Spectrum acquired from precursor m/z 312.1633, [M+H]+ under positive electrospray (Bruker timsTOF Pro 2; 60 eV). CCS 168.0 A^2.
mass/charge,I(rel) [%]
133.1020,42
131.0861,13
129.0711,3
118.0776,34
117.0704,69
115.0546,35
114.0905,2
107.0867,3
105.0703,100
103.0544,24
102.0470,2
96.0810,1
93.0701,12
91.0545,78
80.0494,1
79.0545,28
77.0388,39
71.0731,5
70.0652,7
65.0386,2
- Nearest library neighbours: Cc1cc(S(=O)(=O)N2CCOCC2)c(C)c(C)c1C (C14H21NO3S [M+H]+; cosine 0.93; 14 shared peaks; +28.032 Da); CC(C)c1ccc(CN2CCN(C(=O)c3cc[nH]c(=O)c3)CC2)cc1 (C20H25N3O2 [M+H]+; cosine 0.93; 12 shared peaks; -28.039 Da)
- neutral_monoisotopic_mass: 311.1555
- Best-fit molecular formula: C16H25NO3S
- Product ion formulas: 133.1020 C10H13+; 117.0704 C9H9+; 77.0388 C6H5+
- Key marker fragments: 77.0388 = phenyl
- Best-matching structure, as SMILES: Cc1cc(C)c(C)c(S(=O)(=O)N2CC(C)OC(C)C2)c1C
- Name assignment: 2,6-dimethyl-4-(2,3,5,6-tetramethylbenzenesulfonyl)morpholine
